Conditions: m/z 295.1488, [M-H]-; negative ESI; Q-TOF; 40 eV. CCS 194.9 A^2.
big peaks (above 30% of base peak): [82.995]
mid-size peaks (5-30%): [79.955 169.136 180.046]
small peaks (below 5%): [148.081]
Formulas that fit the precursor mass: C15H24N2O2S (+0.8 ppm), C12H22F2N2O4 (+4.4 ppm), C13H29O3PS (-4.8 ppm), C16H25O3P (+6.6 ppm), C11H20N8S (+9.8 ppm); 24 CHNOPSFCl formulas within 10 ppm
Neutral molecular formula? C15H24N2O2S
Ion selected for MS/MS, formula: C15H23N2O2S-
Fragmentation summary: 169.136 C9H17N2O-; 82.995 C4H3S-
What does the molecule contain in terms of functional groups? amide, thiophene
2D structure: CCC(CC)C(NC(=O)CN(C)C(C)=O)c1cccs1
